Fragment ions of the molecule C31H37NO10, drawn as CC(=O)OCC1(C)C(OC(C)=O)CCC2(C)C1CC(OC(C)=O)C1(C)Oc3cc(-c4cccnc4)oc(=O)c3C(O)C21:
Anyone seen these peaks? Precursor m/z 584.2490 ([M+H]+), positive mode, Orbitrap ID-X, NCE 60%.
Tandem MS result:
78.034(6)(C5H4N+) 80.049(5)(C5H6N+) 104.049(5) 106.028(29) 122.060(9) 143.085(4) 148.039(100) 160.039(4)(C9H6NO2+) 169.101(5) 171.081(4) 202.050(13)(C11H8NO3+) 209.132(4) 215.070(8) 237.128(4) 265.122(6) 283.134(6)
